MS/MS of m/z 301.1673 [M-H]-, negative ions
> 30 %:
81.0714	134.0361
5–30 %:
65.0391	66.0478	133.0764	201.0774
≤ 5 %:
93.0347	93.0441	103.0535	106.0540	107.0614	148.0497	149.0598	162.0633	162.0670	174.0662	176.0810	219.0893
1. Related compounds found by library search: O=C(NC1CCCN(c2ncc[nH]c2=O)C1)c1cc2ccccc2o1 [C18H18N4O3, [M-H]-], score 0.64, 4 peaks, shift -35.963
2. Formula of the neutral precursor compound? C16H22N4O2
3. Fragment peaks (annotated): 201.0774 C10H9N4O-, 134.0361 C6H4N3O-, 133.0764 C8H9N2-, 81.0714 C6H9-, 66.0478 C5H6-
4. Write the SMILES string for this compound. CC(C)(C)C#CC(=O)N1CCCCC1c1[nH]ncc1C(N)=O
5. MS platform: Bruker timsTOF Pro 2
6. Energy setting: 60 eV
7. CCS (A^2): 177.1
